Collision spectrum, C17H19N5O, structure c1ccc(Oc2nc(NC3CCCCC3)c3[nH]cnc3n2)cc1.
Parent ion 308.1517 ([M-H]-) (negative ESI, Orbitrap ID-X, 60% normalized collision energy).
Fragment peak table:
1) 182.0595:100% = C10H6N4-
2) 131.0234:75% = C5HN5-
3) 181.0517:49% = C10H5N4-
4) 133.0153:28% = C5HN4O-
5) 41.9981:21%
6) 92.0501:12%
7) 93.0342:11% = C6H5O-
8) 225.0652:10% = C11H7N5O-
